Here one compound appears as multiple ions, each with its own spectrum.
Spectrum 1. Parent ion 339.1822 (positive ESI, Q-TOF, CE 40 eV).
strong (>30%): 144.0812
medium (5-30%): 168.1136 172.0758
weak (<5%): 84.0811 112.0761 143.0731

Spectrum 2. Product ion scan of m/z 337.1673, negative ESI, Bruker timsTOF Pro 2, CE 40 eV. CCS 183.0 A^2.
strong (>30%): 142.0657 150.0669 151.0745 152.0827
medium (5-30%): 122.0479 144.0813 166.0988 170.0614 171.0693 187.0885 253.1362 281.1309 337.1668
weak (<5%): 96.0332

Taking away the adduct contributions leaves 338.1749 from 339.1822 as [M+H]+, 338.1746 from 337.1673 as [M-H]-.
FORMULA	C19H22N4O2
FRAGMENTS	from the [M-H]- precursor, 170.0614 C11H8NO-; 166.0988 C8H12N3O-; 152.0827 C7H10N3O-; 150.0669 C7H8N3O-; 142.0657 C10H8N-
SMILES	Cc1noc(C2CCN(C(=O)Cc3c[nH]c4cccc(C)c34)CC2)n1
